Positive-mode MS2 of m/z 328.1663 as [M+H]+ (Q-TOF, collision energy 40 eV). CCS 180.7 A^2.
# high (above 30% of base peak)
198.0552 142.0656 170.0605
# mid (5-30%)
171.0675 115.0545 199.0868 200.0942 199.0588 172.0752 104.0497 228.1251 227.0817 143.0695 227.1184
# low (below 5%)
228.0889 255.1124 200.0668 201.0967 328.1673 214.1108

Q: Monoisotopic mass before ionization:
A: 327.1583
Q: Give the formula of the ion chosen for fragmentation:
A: C18H22N3O3+
Q: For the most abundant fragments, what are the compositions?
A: 198.0552 C12H8NO2+; 170.0605 C11H8NO+; 142.0656 C10H8N+
Q: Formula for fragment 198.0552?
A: C12H8NO2+
Q: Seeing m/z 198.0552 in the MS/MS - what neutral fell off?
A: C6H14N2O
Q: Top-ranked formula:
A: C18H21N3O3
Q: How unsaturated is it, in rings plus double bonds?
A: 10
Q: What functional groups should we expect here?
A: amide, benzene ring, pyridine
Q: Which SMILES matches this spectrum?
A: CCNC(=O)CN(CC)C(=O)c1ccnc(Oc2ccccc2)c1
